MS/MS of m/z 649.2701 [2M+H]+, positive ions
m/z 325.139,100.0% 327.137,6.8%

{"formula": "C16H21FN2O2S", "rdbe": "7", "instrument": "Bruker timsTOF Pro 2", "collision_energy": "20 eV", "ccs": "238.4"}
